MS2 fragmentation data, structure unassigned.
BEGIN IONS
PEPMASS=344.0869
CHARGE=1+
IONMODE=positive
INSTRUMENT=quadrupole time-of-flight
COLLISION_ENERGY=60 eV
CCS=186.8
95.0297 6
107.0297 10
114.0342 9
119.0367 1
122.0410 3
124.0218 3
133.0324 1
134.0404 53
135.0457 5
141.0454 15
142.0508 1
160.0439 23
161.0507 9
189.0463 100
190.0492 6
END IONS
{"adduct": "[M+H]+", "neutral_mass": "343.0791", "precursor_ion": "C17H15FN3O2S+", "fragments": "189.0463 C10H6FN2O+, 95.0297 C6H4F+", "formula": "C17H14FN3O2S", "rdbe": "12", "groups": "amide, benzene ring, pyrazole, aryl fluoride", "smiles": "CS(=O)c1ccc(NC(=O)c2ccn(-c3ccccc3F)n2)cc1"}
